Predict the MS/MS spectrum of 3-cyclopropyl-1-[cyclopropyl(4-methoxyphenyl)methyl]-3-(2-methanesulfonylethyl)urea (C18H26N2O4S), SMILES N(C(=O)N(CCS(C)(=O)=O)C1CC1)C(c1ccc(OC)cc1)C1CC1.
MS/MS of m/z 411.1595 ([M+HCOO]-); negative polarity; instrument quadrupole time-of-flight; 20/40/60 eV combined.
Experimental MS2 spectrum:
S [30-100%]	259.1455
M [5-30%]	176.1086; 187.0636; 202.0876
W [0-5%]	118.0299; 186.0565
